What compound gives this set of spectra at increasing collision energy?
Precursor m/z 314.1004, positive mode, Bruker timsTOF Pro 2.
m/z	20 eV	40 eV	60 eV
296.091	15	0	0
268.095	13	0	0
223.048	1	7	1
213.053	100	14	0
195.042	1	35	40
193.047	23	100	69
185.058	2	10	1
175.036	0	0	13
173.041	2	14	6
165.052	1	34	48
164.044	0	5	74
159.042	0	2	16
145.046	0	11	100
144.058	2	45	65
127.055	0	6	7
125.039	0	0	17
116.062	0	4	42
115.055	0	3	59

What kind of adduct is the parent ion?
[M+H]+
Formula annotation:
C15H14F3NO3
Connectivity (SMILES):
O=C(NC1(C(=O)O)CC1)C1CC1c1ccccc1C(F)(F)F
